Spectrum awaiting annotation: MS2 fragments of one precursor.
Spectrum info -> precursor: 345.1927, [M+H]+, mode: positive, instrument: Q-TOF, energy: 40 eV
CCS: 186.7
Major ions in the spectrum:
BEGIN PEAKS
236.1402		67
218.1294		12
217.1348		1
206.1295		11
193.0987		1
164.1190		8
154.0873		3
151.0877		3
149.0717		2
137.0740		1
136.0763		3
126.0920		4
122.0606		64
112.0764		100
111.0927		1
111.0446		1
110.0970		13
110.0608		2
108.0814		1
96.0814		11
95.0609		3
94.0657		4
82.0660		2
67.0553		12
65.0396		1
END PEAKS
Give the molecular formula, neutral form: C18H24N4O3
Which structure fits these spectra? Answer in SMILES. C1(O)(Cc2nc(C3CC3)no2)CCCN(Cc2ncc(C3CC3)o2)C1
So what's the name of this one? 3-[(3-cyclopropyl-1,2,4-oxadiazol-5-yl)methyl]-1-[(5-cyclopropyl-1,3-oxazol-2-yl)methyl]piperidin-3-ol
